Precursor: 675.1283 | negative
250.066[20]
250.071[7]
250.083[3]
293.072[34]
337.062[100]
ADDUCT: [2M-H]-
FORMULA: C13H14N4O5S
FRAGMENTS: 250.066 C11H12N3O2S-
SMILES: Cc1cc(S(=O)(=O)Nc2cnn(CC(N)=O)c2)ccc1C(=O)O
INSTRUMENT: Bruker timsTOF Pro 2
COLLISION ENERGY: 40 eV
CCS: 225.8
